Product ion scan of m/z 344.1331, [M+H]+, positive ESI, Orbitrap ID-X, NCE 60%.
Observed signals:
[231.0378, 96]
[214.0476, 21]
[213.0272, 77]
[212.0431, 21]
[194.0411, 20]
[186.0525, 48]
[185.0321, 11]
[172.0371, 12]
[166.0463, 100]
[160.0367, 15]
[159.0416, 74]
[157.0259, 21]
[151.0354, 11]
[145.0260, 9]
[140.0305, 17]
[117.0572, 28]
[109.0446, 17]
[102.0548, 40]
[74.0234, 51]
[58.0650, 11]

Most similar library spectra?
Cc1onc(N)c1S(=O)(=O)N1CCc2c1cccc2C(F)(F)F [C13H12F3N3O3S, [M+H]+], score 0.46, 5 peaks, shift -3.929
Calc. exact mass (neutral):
343.1256
Formula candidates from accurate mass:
C14H16F3N5O2 (+0.6 ppm), C19H19ClFN3 (+2.0 ppm), C12H27ClN3O2PS (+2.4 ppm), C17H18FN5S (-2.5 ppm); 30 CHNOPSFCl formulas within 5 ppm
What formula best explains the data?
C14H16F3N5O2
Formula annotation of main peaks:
109.0446 C7H6F+; 102.0548 C4H8NO2+; 58.0650 C3H8N+
Tentative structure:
c1(-n2nnc(C(=O)NCCCOCC)n2)ccc(C(F)(F)F)cc1
